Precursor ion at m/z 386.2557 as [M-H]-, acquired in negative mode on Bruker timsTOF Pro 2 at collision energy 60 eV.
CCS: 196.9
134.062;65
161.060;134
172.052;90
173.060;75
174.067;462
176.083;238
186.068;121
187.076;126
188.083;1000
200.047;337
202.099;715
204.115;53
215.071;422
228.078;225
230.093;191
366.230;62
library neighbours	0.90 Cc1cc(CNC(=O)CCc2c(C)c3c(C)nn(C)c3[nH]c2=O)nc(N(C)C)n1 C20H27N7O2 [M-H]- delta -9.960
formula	C21H33N5O2
rdbe	8
smiles	Cc1nn(C)c2[nH]c(=O)c(CCC(=O)NCC3CCN(CC(C)C)C3)c(C)c12
